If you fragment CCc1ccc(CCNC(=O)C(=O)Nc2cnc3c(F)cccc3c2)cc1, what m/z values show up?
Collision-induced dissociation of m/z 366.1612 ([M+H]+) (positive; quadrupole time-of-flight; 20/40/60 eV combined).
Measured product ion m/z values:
114.034 3
133.102 3
141.045 6
169.040 20
189.046 100
366.162 30
CCS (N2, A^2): 198.8
